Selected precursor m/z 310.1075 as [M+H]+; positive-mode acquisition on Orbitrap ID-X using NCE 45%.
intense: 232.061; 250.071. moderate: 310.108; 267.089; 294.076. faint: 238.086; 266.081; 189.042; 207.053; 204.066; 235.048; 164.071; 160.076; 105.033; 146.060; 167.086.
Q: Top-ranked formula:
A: C18H15NO4
Q: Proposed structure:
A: COc1cc(OC)c2c(=O)c(C(=O)c3ccccc3)c[nH]c2c1
